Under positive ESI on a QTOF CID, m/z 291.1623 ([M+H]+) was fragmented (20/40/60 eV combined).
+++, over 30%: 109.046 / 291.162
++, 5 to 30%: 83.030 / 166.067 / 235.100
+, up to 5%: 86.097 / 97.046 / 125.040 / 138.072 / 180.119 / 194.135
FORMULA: C15H19FN4O
GROUPS: amide; benzene ring; aryl fluoride
SMILES: CC(C)(C)N(Cc1ccc(F)cc1)C(=O)Cn1ccnn1
